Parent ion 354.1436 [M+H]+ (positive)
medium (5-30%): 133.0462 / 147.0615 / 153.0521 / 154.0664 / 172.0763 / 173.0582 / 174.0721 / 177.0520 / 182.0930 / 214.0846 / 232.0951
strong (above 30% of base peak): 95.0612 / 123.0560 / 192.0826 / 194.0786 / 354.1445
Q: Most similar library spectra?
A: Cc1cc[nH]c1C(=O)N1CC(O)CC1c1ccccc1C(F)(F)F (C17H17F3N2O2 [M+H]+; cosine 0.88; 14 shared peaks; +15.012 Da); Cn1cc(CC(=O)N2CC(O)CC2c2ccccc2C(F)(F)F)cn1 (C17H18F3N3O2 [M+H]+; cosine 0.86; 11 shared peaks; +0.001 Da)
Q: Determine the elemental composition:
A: C17H18F3N3O2
Q: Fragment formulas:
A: 232.0951 C11H13F3NO+, 214.0846 C11H11F3N+, 182.0930 C8H12N3O2+, 173.0582 C9H8F3+
Q: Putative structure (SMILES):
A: Cn1nccc1CC(=O)N1CC(O)CC1c1ccccc1C(F)(F)F
Q: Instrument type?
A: Bruker timsTOF Pro 2
Q: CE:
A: 40 eV
Q: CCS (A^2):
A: 178.7
